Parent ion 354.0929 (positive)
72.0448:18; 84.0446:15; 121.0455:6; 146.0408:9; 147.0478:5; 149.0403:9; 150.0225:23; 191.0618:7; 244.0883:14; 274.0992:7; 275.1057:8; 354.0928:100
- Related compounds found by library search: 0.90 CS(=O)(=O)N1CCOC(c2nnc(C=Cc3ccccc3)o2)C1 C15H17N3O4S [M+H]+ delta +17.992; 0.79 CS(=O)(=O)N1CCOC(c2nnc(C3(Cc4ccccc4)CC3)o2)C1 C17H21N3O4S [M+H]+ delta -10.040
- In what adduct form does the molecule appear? [M+H]+
- Based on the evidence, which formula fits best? C15H16FN3O4S
- Assigned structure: CS(=O)(=O)N1CCOC(c2nnc(C=Cc3ccc(F)cc3)o2)C1
- MS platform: Bruker timsTOF Pro 2
- Energy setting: 20/40/60 eV combined
- CCS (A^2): 181.0
